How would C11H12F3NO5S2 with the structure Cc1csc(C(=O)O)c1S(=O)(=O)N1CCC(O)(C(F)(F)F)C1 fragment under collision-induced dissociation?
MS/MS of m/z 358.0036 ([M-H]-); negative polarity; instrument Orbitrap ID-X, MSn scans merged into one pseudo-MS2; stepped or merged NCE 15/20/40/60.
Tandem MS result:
**> 30 %** 56.980 / 97.012 / 160.974
**5–30 %** 68.995 / 244.011 / 314.014
**≤ 5 %** 70.996 / 82.030
